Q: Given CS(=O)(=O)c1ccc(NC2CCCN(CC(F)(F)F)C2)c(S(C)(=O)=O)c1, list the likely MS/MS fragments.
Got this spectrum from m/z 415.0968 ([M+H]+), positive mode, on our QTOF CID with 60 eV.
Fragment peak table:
166.0844 [1.00]
138.0531 [0.46]
110.0217 [0.44]
112.0374 [0.15]
83.0112 [0.09]
124.0374 [0.08]
82.0660 [0.04]
92.0312 [0.04]
164.0687 [0.04]
83.0740 [0.03]
67.0551 [0.03]
151.0609 [0.02]
CCS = 186.4
